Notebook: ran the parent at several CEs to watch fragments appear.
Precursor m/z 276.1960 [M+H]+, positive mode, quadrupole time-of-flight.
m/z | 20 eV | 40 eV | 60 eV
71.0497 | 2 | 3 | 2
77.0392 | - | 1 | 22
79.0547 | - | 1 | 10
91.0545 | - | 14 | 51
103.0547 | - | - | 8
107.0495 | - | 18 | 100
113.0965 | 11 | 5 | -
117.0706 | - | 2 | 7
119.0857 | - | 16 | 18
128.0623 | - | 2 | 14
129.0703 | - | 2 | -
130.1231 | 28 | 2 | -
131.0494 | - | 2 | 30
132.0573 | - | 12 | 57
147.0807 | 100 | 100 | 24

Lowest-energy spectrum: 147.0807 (C10H11O+) on top. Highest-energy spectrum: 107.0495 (C7H7O+) on top.
Fragments	147.0807 C10H11O+, 132.0573 C9H8O+, 131.0494 C9H7O+, 130.1231 C7H16NO+, 128.0623 C10H8+, 119.0857 C9H11+, 113.0965 C7H13O+, 107.0495 C7H7O+
Formula	C17H25NO2
Smiles	CCC(NC1CCCc2ccc(O)cc21)C1CCCO1
